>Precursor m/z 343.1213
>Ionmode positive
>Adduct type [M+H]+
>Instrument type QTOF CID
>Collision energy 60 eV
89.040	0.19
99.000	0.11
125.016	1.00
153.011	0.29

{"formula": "C19H19ClN2O2", "smiles": "c1cc(C(=O)N2CCCN(C(C)=O)c3ccccc32)cc(Cl)c1C", "name": "1-[5-(3-chloro-4-methylbenzoyl)-2,3,4,5-tetrahydro-1H-1,5-benzodiazepin-1-yl]ethan-1-one"}
